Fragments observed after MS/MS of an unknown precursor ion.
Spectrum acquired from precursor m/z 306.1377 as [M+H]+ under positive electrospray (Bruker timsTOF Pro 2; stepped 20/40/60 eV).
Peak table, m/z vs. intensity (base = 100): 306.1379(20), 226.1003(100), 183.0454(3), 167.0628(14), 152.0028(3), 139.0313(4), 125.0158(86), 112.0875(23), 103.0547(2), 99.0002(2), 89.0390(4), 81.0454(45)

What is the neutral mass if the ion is [M+H]+? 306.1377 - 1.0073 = 305.1304 Da.
Taking C16H20ClN3O from the 29 candidates at 10 ppm (+3.1 ppm error, RDBE 8).
Formulas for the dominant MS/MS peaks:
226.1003 C12H17ClNO+, loss of C4H4N2
167.0628 C10H12Cl+, loss of C6H9N3O
125.0158 C7H6Cl+, loss of C9H15N3O; chlorobenzyl
112.0875 C5H10N3+, loss of C11H11ClO
81.0454 C4H5N2+, loss of C12H16ClNO
This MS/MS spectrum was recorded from CC(C)C(C(=O)N(C)Cc1c[nH]cn1)c1cccc(Cl)c1, which has the formula C16H20ClN3O.
